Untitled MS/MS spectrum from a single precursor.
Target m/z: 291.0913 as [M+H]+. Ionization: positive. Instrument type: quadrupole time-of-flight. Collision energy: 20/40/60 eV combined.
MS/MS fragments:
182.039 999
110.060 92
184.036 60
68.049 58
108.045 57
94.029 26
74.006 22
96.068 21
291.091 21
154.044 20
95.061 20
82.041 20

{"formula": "C13H14N4O2S", "smiles": "Cc1noc(C)c1CSc1nnc(-c2ccco2)n1C"}
